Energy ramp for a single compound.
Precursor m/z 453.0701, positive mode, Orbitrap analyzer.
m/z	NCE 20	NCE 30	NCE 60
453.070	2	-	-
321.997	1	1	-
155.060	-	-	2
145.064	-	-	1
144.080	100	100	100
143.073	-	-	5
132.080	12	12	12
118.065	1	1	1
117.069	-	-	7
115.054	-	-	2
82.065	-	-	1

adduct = [M+H]+
formula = C20H21ClN2O4S2
smiles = O=S1(=O)CC(NCCc2c[nH]c3ccccc23)C(S(=O)(=O)c2ccc(Cl)cc2)C1
